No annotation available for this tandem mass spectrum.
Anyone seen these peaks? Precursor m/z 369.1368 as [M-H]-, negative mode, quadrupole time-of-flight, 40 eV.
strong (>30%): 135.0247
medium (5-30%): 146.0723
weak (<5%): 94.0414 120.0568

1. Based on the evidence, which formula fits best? C19H19FN4O3
2. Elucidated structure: COC1CC(CNC(=O)c2coc3cc(F)ccc23)N(c2ccncn2)C1
